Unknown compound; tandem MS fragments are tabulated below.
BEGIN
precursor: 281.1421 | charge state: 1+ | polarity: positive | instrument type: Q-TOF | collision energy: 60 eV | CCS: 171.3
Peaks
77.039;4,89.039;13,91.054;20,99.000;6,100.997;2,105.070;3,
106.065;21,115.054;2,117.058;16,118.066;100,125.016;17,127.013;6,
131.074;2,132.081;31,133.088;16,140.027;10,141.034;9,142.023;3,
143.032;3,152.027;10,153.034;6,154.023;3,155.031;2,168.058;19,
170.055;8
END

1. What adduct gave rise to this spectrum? [M+H]+
2. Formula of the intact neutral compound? C15H21ClN2O
3. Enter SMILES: C1(NC(=O)C(C)Nc2ccc(Cl)cc2C)CCCC1
